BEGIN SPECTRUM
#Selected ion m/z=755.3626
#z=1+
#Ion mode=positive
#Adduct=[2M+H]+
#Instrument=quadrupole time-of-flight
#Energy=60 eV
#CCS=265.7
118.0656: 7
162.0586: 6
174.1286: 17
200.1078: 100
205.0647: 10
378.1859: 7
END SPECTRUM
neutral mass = 377.1773
formula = C19H27N3O3S
precursor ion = C38H55N6O6S2+
smiles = CC(C)(C)c1ccc2cc(C(=O)NC3CCCN(S(C)(=O)=O)C3)[nH]c2c1
